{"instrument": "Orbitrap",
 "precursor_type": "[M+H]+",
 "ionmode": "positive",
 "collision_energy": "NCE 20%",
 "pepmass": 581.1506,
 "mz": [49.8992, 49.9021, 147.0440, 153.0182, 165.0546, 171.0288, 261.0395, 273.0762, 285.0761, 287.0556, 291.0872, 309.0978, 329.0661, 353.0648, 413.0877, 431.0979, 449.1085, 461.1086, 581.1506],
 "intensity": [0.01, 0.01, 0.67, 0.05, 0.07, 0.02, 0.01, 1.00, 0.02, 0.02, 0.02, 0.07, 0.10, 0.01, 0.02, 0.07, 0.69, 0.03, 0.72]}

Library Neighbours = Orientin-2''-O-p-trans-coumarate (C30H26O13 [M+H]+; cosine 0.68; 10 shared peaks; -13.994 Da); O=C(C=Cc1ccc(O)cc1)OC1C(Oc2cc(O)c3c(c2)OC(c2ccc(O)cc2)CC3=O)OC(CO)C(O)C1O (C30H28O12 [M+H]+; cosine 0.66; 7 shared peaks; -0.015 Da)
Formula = C26H28O15
Fragments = 461.1086 C22H21O11+, 449.1085 C21H21O11+, 431.0979 C21H19O10+, 329.0661 C17H13O7+, 309.0978 C15H17O7+, 273.0762 C15H13O5+, 153.0182 C7H5O4+, 147.0440 C9H7O2+
Rdbe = 13
Class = Flavonoids / Flavonoid glycosides
Smiles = O=c1cc(-c2ccc(O)c(O)c2)oc2c(C3OC(CO)C(O)C(O)C3OC3OCC(O)C(O)C3O)c(O)cc(O)c12
Name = 2''-O-beta-D-Xylopyranosylorientin
Main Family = Ranunculaceae
